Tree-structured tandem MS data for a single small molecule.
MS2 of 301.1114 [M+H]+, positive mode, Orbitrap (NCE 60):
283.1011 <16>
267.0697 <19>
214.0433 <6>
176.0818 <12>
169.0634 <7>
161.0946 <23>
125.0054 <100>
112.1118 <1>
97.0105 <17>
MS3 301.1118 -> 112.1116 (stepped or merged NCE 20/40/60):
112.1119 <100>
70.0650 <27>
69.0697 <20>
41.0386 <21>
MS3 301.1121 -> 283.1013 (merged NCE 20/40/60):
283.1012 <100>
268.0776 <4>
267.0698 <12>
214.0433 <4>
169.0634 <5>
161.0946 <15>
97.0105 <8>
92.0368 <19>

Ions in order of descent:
C15H17N4OS+ -(H2O)-> C15H15N4S+
formula: C15H16N4OS
smiles: Cc1ccsc1C(=O)Nc1cccn2nc(C(C)C)nc12
name: 3-METHYL-N-[2-(PROPAN-2-YL)-[1,2,4]TRIAZOLO[1,5-A]PYRIDIN-8-YL]THIOPHENE-2-CARBOXAMIDE
